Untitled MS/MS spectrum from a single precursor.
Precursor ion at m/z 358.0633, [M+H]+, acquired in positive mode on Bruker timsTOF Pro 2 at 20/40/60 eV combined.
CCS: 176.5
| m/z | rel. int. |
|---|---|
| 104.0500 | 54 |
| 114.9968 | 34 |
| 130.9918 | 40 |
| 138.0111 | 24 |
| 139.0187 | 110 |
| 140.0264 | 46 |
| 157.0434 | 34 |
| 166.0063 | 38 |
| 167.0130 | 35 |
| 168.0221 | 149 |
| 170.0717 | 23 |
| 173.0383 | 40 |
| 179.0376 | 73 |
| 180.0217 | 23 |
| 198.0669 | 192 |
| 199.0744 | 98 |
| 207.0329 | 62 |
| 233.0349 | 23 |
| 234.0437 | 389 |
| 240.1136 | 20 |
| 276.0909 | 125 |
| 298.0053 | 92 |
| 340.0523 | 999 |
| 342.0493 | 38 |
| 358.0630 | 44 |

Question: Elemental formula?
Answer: C14H16ClN3O4S
Question: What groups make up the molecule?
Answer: carboxylic acid, aniline nitrogen, sulfonamide, benzene ring, imidazole, aryl chloride
Question: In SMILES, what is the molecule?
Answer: Cc1ccc(Cl)c(C(=O)O)c1NS(=O)(=O)c1cn(C(C)C)cn1
